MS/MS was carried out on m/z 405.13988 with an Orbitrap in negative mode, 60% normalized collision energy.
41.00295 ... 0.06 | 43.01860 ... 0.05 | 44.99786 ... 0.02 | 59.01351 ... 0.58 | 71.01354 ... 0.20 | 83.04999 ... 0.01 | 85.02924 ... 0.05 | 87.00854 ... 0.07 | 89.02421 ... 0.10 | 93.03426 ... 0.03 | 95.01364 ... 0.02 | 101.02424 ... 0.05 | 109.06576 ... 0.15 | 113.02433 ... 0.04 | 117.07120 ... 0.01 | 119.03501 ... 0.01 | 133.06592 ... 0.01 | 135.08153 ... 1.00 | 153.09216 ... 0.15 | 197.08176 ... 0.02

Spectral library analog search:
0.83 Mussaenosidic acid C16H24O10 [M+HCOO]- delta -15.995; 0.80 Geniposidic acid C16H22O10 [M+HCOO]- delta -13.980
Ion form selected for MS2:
[M+HCOO]-
Formula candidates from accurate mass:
C16H24O9 (-1.0 ppm), C11H18F2N10S (+3.4 ppm), C19H22FN2O2P (+3.8 ppm), C15H22F2N4O2S (-4.1 ppm); 43 CHNOPSFCl formulas within 5 ppm
So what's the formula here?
C16H24O9
Informative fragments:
113.02433 = hexuronic-acid or hexose ring fragment; 59.01351 = acetate or sugar cross-ring ion
Identify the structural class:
Lipids and lipid-like molecules > Prenol lipids > Terpene glycosides
Biosynthetic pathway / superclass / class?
Terpenoids / Monoterpenoids / Iridoids monoterpenoids
Canonical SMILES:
CC1CCC2C(C(=O)O)=COC(OC3OC(CO)C(O)C(O)C3O)C12
